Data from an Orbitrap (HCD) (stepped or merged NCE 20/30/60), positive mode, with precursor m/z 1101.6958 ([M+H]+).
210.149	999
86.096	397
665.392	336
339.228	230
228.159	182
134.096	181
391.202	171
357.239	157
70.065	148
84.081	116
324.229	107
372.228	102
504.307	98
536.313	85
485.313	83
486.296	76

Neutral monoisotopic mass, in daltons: 1100.6886. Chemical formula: C60H92N8O11. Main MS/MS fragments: 86.096 C5H12N+, 70.065 C4H8N+. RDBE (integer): 19. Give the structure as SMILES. CCC(C)C1NC(=O)C2CCCN2C(=O)C(Cc2ccccc2)N(C)C(=O)C(Cc2ccccc2)NC(=O)C(C(C)C)N(C)C(=O)C(C(C)CC)OC(=O)C(C(C)(C)O)N(C)C(=O)C(CC(C)C)NC(=O)C(C(C)C)N(C)C1=O. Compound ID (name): Aureobasidin A. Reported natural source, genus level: Aureobasidium.
